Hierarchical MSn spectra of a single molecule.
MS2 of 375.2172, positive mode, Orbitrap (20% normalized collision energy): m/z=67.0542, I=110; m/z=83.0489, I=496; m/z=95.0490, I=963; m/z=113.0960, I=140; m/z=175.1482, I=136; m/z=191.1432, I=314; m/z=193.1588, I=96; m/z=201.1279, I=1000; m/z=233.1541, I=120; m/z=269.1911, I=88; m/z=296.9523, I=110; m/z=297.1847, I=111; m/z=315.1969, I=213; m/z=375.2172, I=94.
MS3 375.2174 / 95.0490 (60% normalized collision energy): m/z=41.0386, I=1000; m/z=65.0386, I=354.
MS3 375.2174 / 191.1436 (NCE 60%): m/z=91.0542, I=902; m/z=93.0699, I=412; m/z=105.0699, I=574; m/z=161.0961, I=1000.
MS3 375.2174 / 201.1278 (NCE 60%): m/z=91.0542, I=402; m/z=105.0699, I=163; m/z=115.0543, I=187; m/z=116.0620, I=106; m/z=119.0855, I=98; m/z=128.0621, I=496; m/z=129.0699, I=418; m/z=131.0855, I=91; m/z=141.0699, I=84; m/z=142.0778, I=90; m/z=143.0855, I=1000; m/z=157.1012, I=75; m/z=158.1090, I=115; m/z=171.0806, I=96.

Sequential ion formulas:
C22H31O5+, minus C16H24O4 gives C6H7O+
C22H31O5+, minus C9H12O4 gives C13H19O+
C22H31O5+, minus C8H14O4 gives C14H17O+
1. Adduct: [M+H-2H2O]+
2. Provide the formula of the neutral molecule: C22H34O7
3. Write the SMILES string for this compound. C=CC1(C)CC(=O)C2(O)C(C)(O1)C(OC(C)=O)C(O)C1C(C)(C)CCC(O)C12C
4. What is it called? forskolin
5. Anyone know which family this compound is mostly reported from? Lamiaceae
